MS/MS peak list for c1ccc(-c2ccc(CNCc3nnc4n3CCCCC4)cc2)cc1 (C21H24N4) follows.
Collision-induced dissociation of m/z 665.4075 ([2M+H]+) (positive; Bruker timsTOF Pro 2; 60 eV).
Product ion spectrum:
DOMINANT [> 30 %]: m/z 138.1034	167.0868	333.2073
INTERMEDIATE [5–30 %]: m/z 139.1000	150.1000
Collision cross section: 255.1
